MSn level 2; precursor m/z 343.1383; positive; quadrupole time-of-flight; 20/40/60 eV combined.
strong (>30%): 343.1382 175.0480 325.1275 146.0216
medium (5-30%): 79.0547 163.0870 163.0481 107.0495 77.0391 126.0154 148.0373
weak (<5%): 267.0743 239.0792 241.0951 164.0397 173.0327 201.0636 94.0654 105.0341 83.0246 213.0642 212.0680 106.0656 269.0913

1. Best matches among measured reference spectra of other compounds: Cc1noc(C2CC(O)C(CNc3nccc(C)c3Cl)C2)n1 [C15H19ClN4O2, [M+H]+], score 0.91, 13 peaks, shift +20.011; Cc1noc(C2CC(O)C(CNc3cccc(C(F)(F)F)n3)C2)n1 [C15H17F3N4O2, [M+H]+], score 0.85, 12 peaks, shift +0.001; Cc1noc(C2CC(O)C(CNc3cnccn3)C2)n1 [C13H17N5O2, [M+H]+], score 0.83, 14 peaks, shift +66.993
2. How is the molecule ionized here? [M+H]+
3. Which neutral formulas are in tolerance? C17H21ClF2N2O (-0.1 ppm), C15H17F3N4O2 (+1.9 ppm), C17H18N4O4 (-5.2 ppm), C17H24ClFN2S (-6.6 ppm), C13H25F2N2O2PS (-9.4 ppm); 69 CHNOPSFCl formulas within 10 ppm
4. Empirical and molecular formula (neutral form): C15H17F3N4O2
5. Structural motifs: alcohol, pyridine, trifluoromethyl
6. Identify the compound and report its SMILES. Cc1noc(C2CC(O)C(CNc3cc(C(F)(F)F)ccn3)C2)n1
